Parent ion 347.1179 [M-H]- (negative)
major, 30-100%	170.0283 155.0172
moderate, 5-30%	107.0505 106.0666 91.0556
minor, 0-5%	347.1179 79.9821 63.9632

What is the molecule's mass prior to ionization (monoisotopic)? 348.1256. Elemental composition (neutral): C16H20N4O3S. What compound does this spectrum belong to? 3-methyl-N-[(2R,3R)-2-(1-methyl-1H-pyrazol-5-yl)-6-oxopiperidin-3-yl]benzene-1-sulfonamide. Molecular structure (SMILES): c1(S(=O)(=O)NC2CCC(=O)NC2c2ccnn2C)cccc(C)c1. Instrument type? Bruker timsTOF Pro 2. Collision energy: 40 eV. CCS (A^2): 177.4.
